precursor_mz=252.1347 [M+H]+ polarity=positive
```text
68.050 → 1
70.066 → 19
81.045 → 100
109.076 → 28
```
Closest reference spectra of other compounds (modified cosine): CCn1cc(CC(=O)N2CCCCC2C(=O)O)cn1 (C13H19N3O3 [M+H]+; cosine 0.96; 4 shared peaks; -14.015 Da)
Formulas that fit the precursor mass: C12H17N3O3 (+1.7 ppm), C10H19F2N3S (+2.6 ppm), C10H22NO4P (-4.9 ppm), C7H18ClN7O (+5.1 ppm), C11H22ClNO3 (-5.6 ppm); 9 CHNOPSFCl formulas within 10 ppm
Based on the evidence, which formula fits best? C12H17N3O3
Elemental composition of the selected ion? C12H18N3O3+
SMILES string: C(=O)(O)C1CCCN1C(=O)Cc1ccn(CC)n1
Instrument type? Bruker timsTOF Pro 2
CE: 60 eV
Collision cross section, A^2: 156.7
